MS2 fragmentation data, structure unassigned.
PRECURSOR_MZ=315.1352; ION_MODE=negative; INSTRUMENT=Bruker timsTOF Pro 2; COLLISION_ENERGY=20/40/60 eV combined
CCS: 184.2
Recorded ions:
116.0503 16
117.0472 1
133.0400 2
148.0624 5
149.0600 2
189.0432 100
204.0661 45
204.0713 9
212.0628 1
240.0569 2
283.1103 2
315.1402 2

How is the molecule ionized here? [M-H]-. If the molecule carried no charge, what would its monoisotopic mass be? 316.1423. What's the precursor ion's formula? C17H19N2O4-. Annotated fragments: 204.0661 C11H10NO3-; 189.0432 C10H7NO3-; 116.0503 C8H6N-. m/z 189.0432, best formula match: C10H7NO3-. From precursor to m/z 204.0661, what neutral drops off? C6H9NO. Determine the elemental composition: C17H20N2O4. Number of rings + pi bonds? 9. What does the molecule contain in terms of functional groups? ester, amide, methoxy, benzene ring. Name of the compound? methyl 3-phenyl-2-{[3-(propan-2-yl)-1,2-oxazol-5-yl]formamido}propanoate. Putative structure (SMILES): c1(C(C)C)cc(C(=O)NC(Cc2ccccc2)C(=O)OC)on1.
